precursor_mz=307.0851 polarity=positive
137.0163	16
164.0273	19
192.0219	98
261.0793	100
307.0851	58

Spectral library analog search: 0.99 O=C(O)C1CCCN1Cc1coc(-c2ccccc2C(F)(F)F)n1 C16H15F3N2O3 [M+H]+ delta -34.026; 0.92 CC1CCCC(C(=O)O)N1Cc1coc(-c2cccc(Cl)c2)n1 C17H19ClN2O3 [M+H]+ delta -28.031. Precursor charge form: [M+H]+. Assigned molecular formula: C15H15ClN2O3. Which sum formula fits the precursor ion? C15H16ClN2O3+. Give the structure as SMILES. O=C(O)C1CCCN1Cc1coc(-c2cccc(Cl)c2)n1. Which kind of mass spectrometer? Bruker timsTOF Pro 2. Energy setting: 20 eV. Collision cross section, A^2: 172.3.
